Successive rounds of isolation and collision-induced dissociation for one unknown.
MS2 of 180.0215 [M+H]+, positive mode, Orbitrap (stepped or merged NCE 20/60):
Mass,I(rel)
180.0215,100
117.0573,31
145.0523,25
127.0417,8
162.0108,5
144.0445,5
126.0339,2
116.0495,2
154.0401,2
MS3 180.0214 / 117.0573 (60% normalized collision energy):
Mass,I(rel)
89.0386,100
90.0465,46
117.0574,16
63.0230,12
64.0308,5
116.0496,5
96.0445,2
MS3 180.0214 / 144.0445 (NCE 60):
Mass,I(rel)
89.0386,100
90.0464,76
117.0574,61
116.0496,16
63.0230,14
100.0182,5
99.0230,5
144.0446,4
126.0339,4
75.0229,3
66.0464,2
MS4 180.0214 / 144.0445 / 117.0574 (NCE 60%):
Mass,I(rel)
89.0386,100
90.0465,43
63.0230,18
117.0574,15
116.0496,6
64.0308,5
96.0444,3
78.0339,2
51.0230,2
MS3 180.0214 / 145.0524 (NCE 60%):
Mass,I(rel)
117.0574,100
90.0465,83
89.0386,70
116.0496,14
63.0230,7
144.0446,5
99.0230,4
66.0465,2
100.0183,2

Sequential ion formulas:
C9H7ClNO+, minus CClO gives C8H7N+
C9H7ClNO+, minus ClH gives C9H6NO+
C9H7ClNO+, minus Cl gives C9H7NO+
Suggest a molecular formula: C9H6ClNO. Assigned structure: c1(O)ccc(Cl)c2cccnc12. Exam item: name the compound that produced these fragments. 5-CHLORO-8-HYDROXYQUINOLINE.
